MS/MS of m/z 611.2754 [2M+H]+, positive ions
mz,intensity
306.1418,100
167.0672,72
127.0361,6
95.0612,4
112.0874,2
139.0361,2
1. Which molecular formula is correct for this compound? C16H17F2N3O
2. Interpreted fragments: 306.1418 C16H18F2N3O+
3. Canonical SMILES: c1(F)cccc(F)c1C1(C(=O)NCCc2cn[nH]c2)CCC1
4. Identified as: 1-(2,6-difluorophenyl)-N-[2-(1H-pyrazol-4-yl)ethyl]cyclobutane-1-carboxamide
5. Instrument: Bruker timsTOF Pro 2
6. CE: 20/40/60 eV combined
7. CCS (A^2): 228.3
